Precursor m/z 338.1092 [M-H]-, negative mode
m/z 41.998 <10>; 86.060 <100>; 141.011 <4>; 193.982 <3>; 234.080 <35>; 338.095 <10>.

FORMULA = C16H22ClN3OS
PRECURSOR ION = C16H21ClN3OS-
DIAGNOSTIC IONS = 41.998 = cyanate
GROUPS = amide, aniline nitrogen, benzene ring, piperidine, aryl chloride
SMILES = Clc1cccc(NC(=S)NC(=O)C(C)C)c1N1CCCCC1
NAME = N-[3-chloro-2-(1-piperidinyl)phenyl]-N'-isobutyrylthiourea
INSTRUMENT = Orbitrap ID-X, MSn scans merged into one pseudo-MS2
COLLISION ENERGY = merged NCE 20/30/40/60
